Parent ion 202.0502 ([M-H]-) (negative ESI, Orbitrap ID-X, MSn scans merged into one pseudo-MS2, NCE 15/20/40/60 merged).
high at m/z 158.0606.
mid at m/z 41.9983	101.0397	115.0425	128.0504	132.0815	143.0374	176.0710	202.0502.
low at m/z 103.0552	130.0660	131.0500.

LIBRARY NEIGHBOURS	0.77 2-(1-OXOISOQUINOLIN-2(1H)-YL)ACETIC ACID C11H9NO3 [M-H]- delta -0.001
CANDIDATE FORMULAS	C6H9F4NO2 (+2.6 ppm), C9H11F2NS (-2.7 ppm), C11H9NO3 (-3.8 ppm); 5 CHNOPSFCl formulas within 5 ppm
FORMULA	C11H9NO3
SMILES	Cn1cc(C(=O)O)c2ccccc2c1=O
